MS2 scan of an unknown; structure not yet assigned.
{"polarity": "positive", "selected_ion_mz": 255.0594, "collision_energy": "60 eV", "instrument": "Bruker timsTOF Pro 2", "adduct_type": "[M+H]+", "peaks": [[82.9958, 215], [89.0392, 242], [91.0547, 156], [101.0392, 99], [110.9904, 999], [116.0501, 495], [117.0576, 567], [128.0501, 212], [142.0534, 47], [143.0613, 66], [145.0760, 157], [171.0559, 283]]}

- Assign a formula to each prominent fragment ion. 171.0559 C10H7N2O+, 145.0760 C9H9N2+, 128.0501 C9H6N+, 110.9904 C5H3OS+, 82.9958 C4H3S+
- For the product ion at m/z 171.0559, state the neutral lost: C4H4S
- State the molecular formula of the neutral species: C14H10N2OS
- Rings/DBs: 11
- Can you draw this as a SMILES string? O=C(Nc1cnc2ccccc2c1)c1cccs1
